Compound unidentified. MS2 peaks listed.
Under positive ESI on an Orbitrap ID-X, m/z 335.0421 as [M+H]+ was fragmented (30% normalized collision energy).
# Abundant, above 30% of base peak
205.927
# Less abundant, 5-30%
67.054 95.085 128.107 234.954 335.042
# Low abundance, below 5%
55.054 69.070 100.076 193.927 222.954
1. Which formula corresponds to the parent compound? C12H19BrN2O2S
2. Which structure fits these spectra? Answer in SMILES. COc1nsc(CNCC(CO)CC2CC2)c1Br
